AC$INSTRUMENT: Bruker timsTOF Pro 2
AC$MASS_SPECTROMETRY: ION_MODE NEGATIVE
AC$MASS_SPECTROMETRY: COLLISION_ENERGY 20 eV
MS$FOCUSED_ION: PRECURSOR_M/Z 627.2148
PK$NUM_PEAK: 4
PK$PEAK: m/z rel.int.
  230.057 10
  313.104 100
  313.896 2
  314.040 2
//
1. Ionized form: [2M-H]-
2. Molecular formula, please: C12H13F3N6O
3. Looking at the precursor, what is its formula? C24H25F6N12O2-
